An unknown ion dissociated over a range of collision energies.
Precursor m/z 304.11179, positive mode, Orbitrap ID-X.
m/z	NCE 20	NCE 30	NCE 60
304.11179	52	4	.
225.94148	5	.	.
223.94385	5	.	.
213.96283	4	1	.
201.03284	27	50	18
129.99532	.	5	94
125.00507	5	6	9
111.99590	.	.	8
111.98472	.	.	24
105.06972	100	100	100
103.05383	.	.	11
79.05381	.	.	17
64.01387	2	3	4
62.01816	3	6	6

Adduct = [M+H]+
Fragments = 111.98472 C4H2NOS+, 105.06972 C8H9+, 103.05383 C8H7+, 79.05381 C6H7+
Formula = C15H17N3O2S
Smiles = CCNC(=O)c1nc(C(=O)NCCc2ccccc2)cs1
Name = N2-ETHYL-N4-(2-PHENYLETHYL)-1,3-THIAZOLE-2,4-DICARBOXAMIDE
